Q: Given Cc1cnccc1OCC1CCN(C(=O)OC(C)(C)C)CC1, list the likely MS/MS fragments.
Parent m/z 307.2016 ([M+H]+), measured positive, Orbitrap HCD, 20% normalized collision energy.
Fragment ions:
strong (>30%): 142.0858 [C7H12NO2+]
medium (5-30%): 98.0960 [C6H12N+] 110.0596 [C6H8NO+]
